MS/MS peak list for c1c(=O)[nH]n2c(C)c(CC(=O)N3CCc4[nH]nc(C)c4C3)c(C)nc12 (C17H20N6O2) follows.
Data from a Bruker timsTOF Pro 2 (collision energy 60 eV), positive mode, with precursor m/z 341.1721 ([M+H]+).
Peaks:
abundant | 94.066 [C6H8N+] / 121.076 [C7H9N2+] / 176.083 [C9H10N3O+]
less abundant | 93.058 [C6H7N+] / 133.076 / 136.088 [C7H10N3+] / 148.088 [C8H10N3+] / 149.098
Ion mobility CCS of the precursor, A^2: 186.7
